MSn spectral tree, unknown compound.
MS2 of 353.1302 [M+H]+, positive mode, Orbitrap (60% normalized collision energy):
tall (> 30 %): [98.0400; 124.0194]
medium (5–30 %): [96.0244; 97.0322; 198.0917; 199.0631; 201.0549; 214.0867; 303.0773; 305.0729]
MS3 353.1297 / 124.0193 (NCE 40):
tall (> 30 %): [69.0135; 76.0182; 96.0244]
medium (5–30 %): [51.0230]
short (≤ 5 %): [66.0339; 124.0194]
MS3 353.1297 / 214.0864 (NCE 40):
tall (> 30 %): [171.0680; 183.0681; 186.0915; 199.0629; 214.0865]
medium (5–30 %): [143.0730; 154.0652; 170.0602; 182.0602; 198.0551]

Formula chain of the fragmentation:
C20H18FN2O3+, minus C14H15NO2 gives C6H3FNO+
C20H18FN2O3+, minus C7H6FNO gives C13H12NO2+
FORMULA: C20H17FN2O3
SMILES: N(C(=O)c1ccncc1F)c1ccc(-c2cc(OC)ccc2OC)cc1
NAME: Synta66
